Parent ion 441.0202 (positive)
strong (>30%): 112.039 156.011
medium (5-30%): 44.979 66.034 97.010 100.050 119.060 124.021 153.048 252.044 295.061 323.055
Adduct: [M+H]+
Formula: C13H12N8O4S3
Fragments: 323.055 C11H11N6O4S+, 156.011 C6H6NO2S+, 44.979 CHS+
Class: Beta lactams
Smiles: O=C(Cn1cnnn1)NC1C(=O)N2C(C(=O)O)=C(CSc3nncs3)CSC12
Name: Ceftezole
Instrument: Orbitrap ID-X, MSn scans merged into one pseudo-MS2
Collision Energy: NCE 15/20/40/60 merged
